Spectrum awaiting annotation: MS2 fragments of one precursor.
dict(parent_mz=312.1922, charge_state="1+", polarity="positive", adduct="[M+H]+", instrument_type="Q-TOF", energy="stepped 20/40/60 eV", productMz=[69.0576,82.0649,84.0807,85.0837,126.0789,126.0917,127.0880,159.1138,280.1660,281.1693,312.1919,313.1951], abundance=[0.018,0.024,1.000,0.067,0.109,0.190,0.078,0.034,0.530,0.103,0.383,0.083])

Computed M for [M+H]+: 312.1922 - 1.0073 = 311.1849
Got 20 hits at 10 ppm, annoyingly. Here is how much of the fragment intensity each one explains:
C15H25N3O4 +1.3 ppm, 84%
C13H27F2N3OS +2.0 ppm, 84%
C12H26FN3O5 -2.3 ppm, 69%
C10H26ClN7O2 +4.1 ppm, 69%
C9H26N7O3P +4.7 ppm, 84%
Candidate C15H25N3O4 preferred (+1.3 ppm, RDBE 5); candidates such as C9H26N7O3P achieve the same coverage only with more heteroatom kinds.
Working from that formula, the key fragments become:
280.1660 C14H22N3O3+, loss of methanol (CH4O)
159.1138 C7H15N2O2+, loss of C8H11NO2
127.0880 C6H11N2O+, loss of C9H15NO3
126.0917 C7H12NO+, loss of C8H14N2O3
126.0789 C6H10N2O+, loss of C9H16NO3
84.0807 C5H10N+, loss of C10H16N2O4
For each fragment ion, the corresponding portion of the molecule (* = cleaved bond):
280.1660 *CCN1CCN(C(=O)C2(C)CCN(C(C)=O)C2)CC1=O
159.1138 *N1CCN(CCOC)C(=O)C1
127.0880 *CCN1CCN(*)CC1=O
126.0917 *C1(C)CCN(C(C)=O)C1
Result: 4-(1-acetyl-3-methylpyrrolidine-3-carbonyl)-1-(2-methoxyethyl)piperazin-2-one | C15H25N3O4 | COCCN1CCN(C(=O)C2(C)CCN(C(C)=O)C2)CC1=O
